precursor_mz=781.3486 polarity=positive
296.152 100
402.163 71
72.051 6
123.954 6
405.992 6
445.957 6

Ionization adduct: [2M+Na]+. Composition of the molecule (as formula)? C16H25N7O2S. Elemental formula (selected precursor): C32H50N14NaO4S2+. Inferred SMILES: Cc1nc(CN2CCN(CC(=O)Nc3nnc(CC(C)C)s3)CC2)no1. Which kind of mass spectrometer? Bruker timsTOF Pro 2. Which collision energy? 20/40/60 eV combined. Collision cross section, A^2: 283.2.
